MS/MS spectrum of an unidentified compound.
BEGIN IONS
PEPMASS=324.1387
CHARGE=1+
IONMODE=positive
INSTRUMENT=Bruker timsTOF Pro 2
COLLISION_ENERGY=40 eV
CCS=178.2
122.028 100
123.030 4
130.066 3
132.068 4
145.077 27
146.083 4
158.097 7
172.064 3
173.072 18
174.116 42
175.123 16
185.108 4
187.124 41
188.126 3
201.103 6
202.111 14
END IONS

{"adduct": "[M+H]+", "precursor_ion": "C15H22N3O3S+", "fragments": "187.124 C12H15N2+; 174.116 C11H14N2+; 173.072 C10H9N2O+; 145.077 C9H9N2+; 122.028 C3H8NO2S+", "formula": "C15H21N3O3S", "groups": "amide, sulfonamide, benzene ring, indole", "smiles": "CCCn1ccc2ccc(NC(=O)CN(C)S(C)(=O)=O)cc21"}
